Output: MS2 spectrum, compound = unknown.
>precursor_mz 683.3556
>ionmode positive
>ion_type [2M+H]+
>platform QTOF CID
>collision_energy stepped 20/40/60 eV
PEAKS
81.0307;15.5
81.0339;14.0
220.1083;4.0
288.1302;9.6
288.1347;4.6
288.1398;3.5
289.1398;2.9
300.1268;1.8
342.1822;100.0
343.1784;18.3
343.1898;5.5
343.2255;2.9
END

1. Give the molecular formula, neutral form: C19H23N3O3
2. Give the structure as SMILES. O=C(c1ccnc(OC2CCC2)c1)N1CCN(Cc2ccco2)CC1
